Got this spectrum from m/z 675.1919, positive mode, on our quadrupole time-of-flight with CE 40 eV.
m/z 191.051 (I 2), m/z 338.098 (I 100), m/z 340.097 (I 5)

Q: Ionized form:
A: [2M+H]+
Q: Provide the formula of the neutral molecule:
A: C12H17F2N3O4S
